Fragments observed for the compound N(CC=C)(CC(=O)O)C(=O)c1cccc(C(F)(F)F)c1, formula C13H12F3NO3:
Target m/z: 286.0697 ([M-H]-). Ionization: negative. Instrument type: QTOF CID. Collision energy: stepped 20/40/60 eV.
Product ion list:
m=96.046 i=24; m=141.022 i=70; m=145.029 i=79; m=161.028 i=23; m=165.052 i=14; m=181.034 i=15; m=182.061 i=71; m=187.038 i=8; m=201.041 i=7; m=202.068 i=100; m=214.085 i=9; m=222.074 i=67; m=224.070 i=20; m=228.064 i=7; m=242.081 i=50; m=286.071 i=41
Ion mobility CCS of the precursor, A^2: 162.9
